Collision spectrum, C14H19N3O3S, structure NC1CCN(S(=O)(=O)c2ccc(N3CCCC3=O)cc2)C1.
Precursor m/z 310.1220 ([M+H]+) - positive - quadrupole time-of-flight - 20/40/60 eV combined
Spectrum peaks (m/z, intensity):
mass/charge	Rel. Int.	assignment
104.0502	13	C7H6N+
115.0550	6	C9H7+
117.0579	14	C8H7N+
132.0452	11	C8H6NO+
132.0818	6	C9H10N+
160.0766	94	C10H10NO+
162.0923	51	C10H12NO+
176.0715	32
188.0830	4
224.0388	63	C10H10NO3S+
293.0962	5	C14H17N2O3S+
310.1225	100	C14H20N3O3S+
